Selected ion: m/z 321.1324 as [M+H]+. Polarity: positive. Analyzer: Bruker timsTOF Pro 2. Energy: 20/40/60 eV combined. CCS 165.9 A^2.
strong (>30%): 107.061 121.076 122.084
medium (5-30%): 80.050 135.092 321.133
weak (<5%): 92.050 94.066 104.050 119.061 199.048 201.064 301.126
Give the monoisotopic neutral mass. 320.1249. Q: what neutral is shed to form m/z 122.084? C9H6F3N2. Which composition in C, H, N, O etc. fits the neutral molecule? C16H15F3N4. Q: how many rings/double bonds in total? 10. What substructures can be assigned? tertiary amine; benzene ring; pyridine; imidazole; trifluoromethyl. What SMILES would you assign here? CN(Cc1ccncc1)Cc1nc2cc(C(F)(F)F)ccc2[nH]1. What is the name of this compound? methyl[(pyridin-4-yl)methyl]{[5-(trifluoromethyl)-1H-1,3-benzodiazol-2-yl]methyl}amine.
